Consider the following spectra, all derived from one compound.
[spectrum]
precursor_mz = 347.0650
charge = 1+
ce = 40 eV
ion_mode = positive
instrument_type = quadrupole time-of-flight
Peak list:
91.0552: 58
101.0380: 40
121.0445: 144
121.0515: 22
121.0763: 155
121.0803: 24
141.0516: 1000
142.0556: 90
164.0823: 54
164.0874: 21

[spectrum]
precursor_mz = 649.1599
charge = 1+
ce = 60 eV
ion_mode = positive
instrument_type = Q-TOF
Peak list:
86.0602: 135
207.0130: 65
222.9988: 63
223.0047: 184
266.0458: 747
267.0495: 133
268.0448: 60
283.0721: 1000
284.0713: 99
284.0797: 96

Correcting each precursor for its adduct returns 324.0758 from 347.0650 as [M+Na]+, 324.0763 from 649.1599 as [2M+H]+.
Question: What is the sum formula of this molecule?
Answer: C12H15F3N2O3S
Question: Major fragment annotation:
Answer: from the [2M+H]+ precursor, 283.0721 C10H14F3N2O2S+, 266.0458 C10H11F3NO2S+, 86.0602 C4H8NO+
Question: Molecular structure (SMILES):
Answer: CC(=O)NCCNS(=O)(=O)c1ccc(C)c(C(F)(F)F)c1
Question: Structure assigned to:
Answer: N-{2-[4-methyl-3-(trifluoromethyl)benzenesulfonamido]ethyl}acetamide
